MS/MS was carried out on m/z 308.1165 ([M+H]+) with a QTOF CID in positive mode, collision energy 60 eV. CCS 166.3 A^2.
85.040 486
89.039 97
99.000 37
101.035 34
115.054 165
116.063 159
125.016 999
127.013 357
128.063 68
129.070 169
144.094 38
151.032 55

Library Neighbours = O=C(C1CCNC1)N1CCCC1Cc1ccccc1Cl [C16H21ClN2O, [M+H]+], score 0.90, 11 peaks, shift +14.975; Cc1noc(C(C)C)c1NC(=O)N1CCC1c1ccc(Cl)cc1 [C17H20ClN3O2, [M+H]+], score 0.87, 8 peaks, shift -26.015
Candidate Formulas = C15H18ClN3O2 (+1.5 ppm), C8H20F2N3O5P (-5.3 ppm), C18H14FN3O (-9.3 ppm); 41 CHNOPSFCl formulas within 10 ppm
Formula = C15H18ClN3O2
Fragments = 129.070 C10H9+; 125.016 C7H6Cl+; 116.063 C9H8+; 115.054 C9H7+; 85.040 C3H5N2O+
Diagnostic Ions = 125.016 = chlorobenzyl
Groups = amide; urea; benzene ring; pyrrolidine; aryl chloride
Smiles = C(c1ccccc1Cl)C1CCCN1C(=O)C1CNC(=O)N1
